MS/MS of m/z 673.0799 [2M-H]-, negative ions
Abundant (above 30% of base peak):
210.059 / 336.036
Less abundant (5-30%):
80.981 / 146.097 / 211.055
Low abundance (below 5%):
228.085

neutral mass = 337.0442
formula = C15H15NO4S2
smiles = Cc1ccc2c(c1)CCCN2S(=O)(=O)c1cc(C(=O)O)cs1
instrument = Bruker timsTOF Pro 2
collision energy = 40 eV
ccs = 237.7
